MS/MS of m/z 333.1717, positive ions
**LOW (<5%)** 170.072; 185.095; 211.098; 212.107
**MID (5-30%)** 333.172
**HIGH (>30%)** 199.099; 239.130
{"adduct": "[M+H]+", "formula": "C20H20N4O", "fragments": "239.130 C14H15N4+, 199.099 C11H11N4+", "smiles": "Cc1cc(N2CCC(Oc3ccccc3)C2)nc(-c2cccnc2)n1", "instrument": "Bruker timsTOF Pro 2", "collision_energy": "40 eV", "ccs": "187.0"}
